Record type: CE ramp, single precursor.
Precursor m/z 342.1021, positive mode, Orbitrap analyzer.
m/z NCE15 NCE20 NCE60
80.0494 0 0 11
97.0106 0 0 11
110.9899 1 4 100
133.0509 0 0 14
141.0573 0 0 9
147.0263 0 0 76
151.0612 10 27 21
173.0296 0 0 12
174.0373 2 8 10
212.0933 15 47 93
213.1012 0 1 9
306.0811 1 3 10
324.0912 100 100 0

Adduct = [M+H]+
Fragments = 324.0912 C16H14N5OS+; 212.0933 C11H10N5+; 173.0296 C10H7NS+; 147.0263 C9H7S+; 133.0509 C6H5N4+; 80.0494 C5H6N+
Formula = C16H15N5O2S
Smiles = OC(CNc1ncnc2c1ncn2C)c1ccc(-c2cccs2)o1
